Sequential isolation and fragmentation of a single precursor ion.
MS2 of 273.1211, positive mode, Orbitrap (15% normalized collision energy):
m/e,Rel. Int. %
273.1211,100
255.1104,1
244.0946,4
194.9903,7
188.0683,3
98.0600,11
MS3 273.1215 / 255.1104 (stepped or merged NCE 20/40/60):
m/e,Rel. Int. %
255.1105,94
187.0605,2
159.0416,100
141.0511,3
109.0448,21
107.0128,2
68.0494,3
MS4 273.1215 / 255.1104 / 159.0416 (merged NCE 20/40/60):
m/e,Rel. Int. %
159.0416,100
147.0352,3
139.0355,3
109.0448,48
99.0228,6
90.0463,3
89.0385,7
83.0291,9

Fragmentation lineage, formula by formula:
C13H16F3N2O+, minus H2O gives C13H14F3N2+, minus C5H8N2 gives C8H6F3+
1. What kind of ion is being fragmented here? [M+H]+
2. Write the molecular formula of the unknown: C13H15F3N2O
3. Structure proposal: O=C(NCc1cccc(C(F)(F)F)c1)C1CCNC1
